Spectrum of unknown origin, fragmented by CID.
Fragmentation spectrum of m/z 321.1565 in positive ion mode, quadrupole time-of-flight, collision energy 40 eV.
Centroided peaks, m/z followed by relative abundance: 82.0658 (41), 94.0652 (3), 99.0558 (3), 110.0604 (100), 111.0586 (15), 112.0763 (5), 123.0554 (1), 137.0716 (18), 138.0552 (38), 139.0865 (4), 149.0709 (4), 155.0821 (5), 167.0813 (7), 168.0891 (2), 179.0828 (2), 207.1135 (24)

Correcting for [M+H]+, the parent compound comes out at 321.1565 - 1.0073 = 320.1492 Da.
The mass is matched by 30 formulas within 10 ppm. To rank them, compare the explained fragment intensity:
C15H20N4O4 +2.4 ppm, 95%
C9H21N8O3P +5.6 ppm, 95%
C14H23F2N2O2P +8.4 ppm, 95%
C10H18F2N8O2 -8.9 ppm, 95%
Fragment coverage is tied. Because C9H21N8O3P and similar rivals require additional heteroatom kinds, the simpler C15H20N4O4 is chosen (+2.4 ppm; RDBE 8).
Given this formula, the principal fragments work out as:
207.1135 C11H15N2O2+, loss of C4H6N2O2
167.0813 C8H11N2O2+, loss of C7H10N2O2
155.0821 C7H11N2O2+, loss of C8H10N2O2
138.0552 C7H8NO2+, loss of C8H13N3O2
137.0716 C7H9N2O+, loss of C8H12N2O3
110.0604 C6H8NO+, loss of C9H13N3O3
82.0658 C5H8N+, loss of C10H13N3O4
Substructure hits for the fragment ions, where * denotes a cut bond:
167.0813 *C1COCC1Oc1cnn(C)c1
155.0821 *NC(=O)c1oc(CC)nc1C
138.0552 *C(=O)c1oc(CC)nc1C
110.0604 *c1oc(CC)nc1C
Structure: CCc1nc(C)c(C(=O)NC2COCC2Oc2cnn(C)c2)o1 (C15H20N4O4).
